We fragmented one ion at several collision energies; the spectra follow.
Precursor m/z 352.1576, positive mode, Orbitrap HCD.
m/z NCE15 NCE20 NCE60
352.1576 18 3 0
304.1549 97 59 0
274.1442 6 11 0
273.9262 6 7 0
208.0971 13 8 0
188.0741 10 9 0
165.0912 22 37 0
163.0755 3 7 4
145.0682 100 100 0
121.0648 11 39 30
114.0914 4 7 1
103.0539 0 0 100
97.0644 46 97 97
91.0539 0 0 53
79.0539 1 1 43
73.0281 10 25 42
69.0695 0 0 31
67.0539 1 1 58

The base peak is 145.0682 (C7H13OS+) when the collision energy is low and 103.0539 (C8H7+) when it is high.
Question: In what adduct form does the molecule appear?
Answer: [M+H]+
Question: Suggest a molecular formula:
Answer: C18H25NO4S
Question: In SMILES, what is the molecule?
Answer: CSC1(CNC(=O)C2OCCOC2c2ccccc2)CCOCC1
